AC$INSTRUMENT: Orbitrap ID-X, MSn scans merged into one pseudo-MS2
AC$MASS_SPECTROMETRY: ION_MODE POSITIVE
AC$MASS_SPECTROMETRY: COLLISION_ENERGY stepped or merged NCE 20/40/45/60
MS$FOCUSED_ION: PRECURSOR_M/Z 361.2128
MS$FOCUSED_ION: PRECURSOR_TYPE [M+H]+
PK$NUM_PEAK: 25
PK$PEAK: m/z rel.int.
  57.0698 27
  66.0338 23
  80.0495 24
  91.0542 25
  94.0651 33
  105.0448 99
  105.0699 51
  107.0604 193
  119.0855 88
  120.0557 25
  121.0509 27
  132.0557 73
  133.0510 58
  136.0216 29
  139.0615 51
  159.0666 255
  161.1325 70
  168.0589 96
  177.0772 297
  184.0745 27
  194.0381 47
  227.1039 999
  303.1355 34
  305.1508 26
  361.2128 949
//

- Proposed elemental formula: C21H24N6
- Deduced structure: CC(C)Cc1ccc(C(C)c2nc3nccc(-c4ccnn4C)n3n2)cc1
